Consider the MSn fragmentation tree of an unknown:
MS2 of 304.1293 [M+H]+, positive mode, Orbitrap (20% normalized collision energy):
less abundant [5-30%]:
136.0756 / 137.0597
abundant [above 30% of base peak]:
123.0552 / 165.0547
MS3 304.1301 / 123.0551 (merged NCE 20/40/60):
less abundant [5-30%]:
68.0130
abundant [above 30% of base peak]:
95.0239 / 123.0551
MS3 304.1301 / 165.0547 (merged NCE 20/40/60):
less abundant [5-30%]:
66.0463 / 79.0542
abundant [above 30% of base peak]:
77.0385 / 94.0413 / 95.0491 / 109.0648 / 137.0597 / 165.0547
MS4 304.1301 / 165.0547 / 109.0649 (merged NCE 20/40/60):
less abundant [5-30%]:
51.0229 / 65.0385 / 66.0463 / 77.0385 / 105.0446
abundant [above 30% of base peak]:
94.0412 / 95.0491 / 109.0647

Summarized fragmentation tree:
C15H18N3O4+, minus C9H11NO3 gives C6H7N2O+
C15H18N3O4+, minus C6H9N3O gives C9H9O3+, minus C2O2 gives C7H9O+
formula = C15H17N3O4
smiles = CCn1cc(C(=O)NC(C(=O)O)c2ccc(OC)cc2)cn1
